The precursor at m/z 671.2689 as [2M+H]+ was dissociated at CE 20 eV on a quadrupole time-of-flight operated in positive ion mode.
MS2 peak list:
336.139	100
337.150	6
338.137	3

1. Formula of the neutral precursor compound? C16H21N3O3S
2. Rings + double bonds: 8
